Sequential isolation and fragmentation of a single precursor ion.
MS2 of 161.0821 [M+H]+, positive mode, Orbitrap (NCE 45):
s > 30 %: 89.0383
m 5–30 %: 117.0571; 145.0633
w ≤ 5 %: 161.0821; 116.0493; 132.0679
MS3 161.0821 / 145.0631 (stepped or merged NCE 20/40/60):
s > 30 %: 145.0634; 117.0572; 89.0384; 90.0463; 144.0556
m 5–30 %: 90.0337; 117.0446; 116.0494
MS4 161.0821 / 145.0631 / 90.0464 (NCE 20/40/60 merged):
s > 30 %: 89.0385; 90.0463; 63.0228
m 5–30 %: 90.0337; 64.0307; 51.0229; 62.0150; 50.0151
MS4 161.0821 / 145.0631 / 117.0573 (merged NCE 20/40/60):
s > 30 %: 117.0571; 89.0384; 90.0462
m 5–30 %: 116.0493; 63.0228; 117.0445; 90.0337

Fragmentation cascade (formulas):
C8H9N4+, minus H2N gives C8H7N3+, minus CHN3 gives C7H6+
C8H9N4+, minus H2N gives C8H7N3+, minus N2 gives C8H7N+
1. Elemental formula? C8H8N4
2. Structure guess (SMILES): NNc1nncc2ccccc12
3. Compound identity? hydralazine
4. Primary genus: Achillea
